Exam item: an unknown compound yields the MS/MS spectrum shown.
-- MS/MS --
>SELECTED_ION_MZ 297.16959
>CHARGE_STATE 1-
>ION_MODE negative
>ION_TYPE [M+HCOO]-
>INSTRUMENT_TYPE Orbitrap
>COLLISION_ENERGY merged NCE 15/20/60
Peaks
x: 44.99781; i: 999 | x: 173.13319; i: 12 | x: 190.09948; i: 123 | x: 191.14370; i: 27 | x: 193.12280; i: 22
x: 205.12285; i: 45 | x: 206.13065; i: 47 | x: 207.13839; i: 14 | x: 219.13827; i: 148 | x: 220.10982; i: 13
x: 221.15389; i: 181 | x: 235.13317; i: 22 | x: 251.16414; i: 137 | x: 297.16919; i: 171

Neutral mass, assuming [M+HCOO]-: 297.16959 - 44.9982 = 252.1714 Da.
Searched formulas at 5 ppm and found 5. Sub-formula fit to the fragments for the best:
C9H25N4O2P -0.5 ppm, 92%
C10H25ClN4O -1.2 ppm, 81%
C8H21FN6O2 +1.5 ppm, 92%
C13H26F2S -3.7 ppm, 65%
C15H24O3 -4.6 ppm, 100%
The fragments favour C15H24O3 (-4.6 ppm; RDBE 4).
My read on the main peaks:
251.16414 C15H23O3-, loss of formic acid from the adduct (CH2O2)
221.15389 C14H21O2-, loss of C2H4O3
219.13827 C14H19O2-, loss of C2H6O3
206.13065 C13H18O2-, loss of C3H7O3
205.12285 C13H17O2-, loss of C3H8O3
190.09948 C12H14O2-, loss of C4H11O3
Which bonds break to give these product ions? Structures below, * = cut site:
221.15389 *C1(O)C(C)=CC(=O)C2C(C)(C)CCCC21C
219.13827 *C1(O)C(C)=CC(=O)C2C(C)(C)CCCC21C
npclassifier: Terpenoids > Sesquiterpenoids
The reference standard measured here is 9alpha,11-Dihydroxydrim-7-en-6-one, C15H24O3, CC1=CC(=O)C2C(C)(C)CCCC2(C)C1(O)CO.
